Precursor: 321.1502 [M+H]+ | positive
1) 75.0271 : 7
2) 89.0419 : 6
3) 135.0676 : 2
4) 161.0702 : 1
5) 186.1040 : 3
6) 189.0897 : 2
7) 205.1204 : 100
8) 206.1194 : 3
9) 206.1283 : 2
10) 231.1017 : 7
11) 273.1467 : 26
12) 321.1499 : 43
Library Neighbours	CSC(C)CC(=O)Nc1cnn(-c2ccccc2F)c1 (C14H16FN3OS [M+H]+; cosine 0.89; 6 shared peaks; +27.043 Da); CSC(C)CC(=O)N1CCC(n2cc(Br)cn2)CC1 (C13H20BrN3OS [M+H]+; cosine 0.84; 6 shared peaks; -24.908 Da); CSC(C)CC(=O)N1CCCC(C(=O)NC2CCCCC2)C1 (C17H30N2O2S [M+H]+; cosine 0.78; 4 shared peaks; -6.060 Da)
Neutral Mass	320.1419
Formula	C14H20N6OS
Fragments	273.1467 C13H17N6O+; 205.1204 C9H13N6+; 89.0419 C4H9S+; 75.0271 C3H7S+
Groups	amide, thioether, piperazine
Smiles	n1cc(N2CCN(C(=O)CC(C)SC)CC2)n2ncnc2c1
Instrument	Bruker timsTOF Pro 2
Collision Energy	20 eV
Ccs	171.5
